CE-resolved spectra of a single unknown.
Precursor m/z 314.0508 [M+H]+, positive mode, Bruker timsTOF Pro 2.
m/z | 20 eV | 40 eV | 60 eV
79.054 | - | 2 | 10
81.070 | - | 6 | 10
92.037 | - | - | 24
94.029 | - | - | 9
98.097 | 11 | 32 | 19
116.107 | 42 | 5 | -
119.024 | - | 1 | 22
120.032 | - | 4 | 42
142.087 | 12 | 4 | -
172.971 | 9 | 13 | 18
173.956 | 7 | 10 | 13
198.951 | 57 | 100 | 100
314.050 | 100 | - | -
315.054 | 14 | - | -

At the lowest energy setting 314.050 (C12H17BrN3O2+) is the base peak; at the highest, 198.951 (C6H4BrN2O+) is.
Which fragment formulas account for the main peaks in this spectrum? 198.951 C6H4BrN2O+; 172.971 C5H6BrN2+; 142.087 C7H12NO2+; 120.032 C6H4N2O+; 119.024 C6H3N2O+; 116.107 C6H14NO+; 98.097 C6H12N+; 92.037 C5H4N2+
Neutral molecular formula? C12H16BrN3O2
Canonical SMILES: CC(O)C1CCN(C(=O)Nc2ccncc2Br)C1
